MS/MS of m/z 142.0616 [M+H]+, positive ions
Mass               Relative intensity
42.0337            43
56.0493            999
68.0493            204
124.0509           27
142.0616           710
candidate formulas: C5H7N3O2 (+3.5 ppm)
formula: C5H7N3O2
rdbe: 4
smiles: Cc1c(C(=O)O)nnn1C
instrument: Orbitrap ID-X
collision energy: stepped or merged NCE 20/30/60
